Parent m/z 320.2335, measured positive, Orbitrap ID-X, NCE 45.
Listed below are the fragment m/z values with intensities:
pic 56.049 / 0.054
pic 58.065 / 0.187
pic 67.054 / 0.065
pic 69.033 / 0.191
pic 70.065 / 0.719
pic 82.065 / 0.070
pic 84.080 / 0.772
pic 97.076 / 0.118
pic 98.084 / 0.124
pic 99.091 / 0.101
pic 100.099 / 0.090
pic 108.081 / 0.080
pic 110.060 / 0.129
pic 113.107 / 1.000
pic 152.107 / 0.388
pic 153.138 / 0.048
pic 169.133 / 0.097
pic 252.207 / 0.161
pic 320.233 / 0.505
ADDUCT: [M+H]+
FORMULA: C18H29N3O2
SMILES: CN1CCN(CC#CCOC2CCN(C(=O)C3CC3)CC2)CC1
